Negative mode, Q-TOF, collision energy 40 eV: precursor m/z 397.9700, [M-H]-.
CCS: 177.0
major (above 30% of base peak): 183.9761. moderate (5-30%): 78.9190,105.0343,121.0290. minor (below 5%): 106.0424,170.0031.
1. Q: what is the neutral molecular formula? C15H14BrNO5S
2. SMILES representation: COc1ccc(C(=O)O)cc1S(=O)(=O)Nc1ccc(C)cc1Br
